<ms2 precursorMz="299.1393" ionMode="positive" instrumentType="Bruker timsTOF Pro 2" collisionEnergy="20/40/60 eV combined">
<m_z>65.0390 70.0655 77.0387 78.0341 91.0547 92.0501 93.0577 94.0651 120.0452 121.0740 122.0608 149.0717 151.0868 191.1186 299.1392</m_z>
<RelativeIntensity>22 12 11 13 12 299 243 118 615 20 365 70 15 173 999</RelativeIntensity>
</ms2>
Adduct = [M+H]+
Neutral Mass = 298.1317
Formula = C17H18N2O3
Precursor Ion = C17H19N2O3+
Fragments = 191.1186 C11H15N2O+, 149.0717 C8H9N2O+, 122.0608 C7H8NO+, 120.0452 C7H6NO+, 94.0651 C6H8N+, 93.0577 C6H7N+, 92.0501 C6H6N+
Groups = amide; benzene ring; pyridine
Smiles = Cc1ccc(C(=O)N(C)CC2COc3ccccc3O2)cn1
